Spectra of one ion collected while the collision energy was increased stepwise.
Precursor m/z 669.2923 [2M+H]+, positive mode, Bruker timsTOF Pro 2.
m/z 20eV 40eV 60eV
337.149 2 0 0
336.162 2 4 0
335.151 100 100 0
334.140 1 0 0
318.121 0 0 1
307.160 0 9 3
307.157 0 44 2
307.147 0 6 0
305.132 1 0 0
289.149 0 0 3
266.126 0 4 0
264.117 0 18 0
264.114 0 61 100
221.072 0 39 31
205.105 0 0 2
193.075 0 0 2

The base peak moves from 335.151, C19H19N4O2+, at the lowest energy to 264.114, C16H14N3O+, at the highest.
1. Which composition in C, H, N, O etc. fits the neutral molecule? C19H18N4O2
2. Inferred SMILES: CC1C(=O)NCCN1C(=O)c1cccc(Nc2ccc(C#N)cc2)c1
